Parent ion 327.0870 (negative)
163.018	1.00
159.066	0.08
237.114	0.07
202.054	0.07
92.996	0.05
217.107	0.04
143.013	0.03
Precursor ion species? [M-H]-. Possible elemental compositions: C13H23Cl2FN2S (-0.1 ppm), C16H18F2O3S (-0.6 ppm), C14H12F4N4O (-1.4 ppm), C13H19F3O4S (-4.1 ppm), C16H21FO2S2 (-7.4 ppm); 74 CHNOPSFCl formulas within 10 ppm. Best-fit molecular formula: C14H12F4N4O. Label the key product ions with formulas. 163.018 C7H3F4-. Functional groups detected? amide, benzene ring, trifluoromethyl, aryl fluoride. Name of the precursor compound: 4-fluoro-N-({5H,6H,7H-pyrrolo[2,1-c][1,2,4]triazol-3-yl}methyl)-3-(trifluoromethyl)benzamide. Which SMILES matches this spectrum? O=C(NCc1nnc2n1CCC2)c1ccc(F)c(C(F)(F)F)c1. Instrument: Bruker timsTOF Pro 2. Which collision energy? 40 eV. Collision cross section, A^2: 180.7.
